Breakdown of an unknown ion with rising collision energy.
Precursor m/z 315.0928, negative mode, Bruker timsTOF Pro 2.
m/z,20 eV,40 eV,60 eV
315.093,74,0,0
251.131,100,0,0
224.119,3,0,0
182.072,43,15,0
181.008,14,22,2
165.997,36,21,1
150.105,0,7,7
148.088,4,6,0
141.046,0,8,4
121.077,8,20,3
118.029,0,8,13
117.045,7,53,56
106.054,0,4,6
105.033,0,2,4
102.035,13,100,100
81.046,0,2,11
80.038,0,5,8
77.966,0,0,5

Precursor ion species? [M-H]-
State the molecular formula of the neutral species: C15H16N4O2S
Candidate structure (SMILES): c1(C2CCCN(S(=O)(=O)c3ccccc3C#N)C2)ccn[nH]1
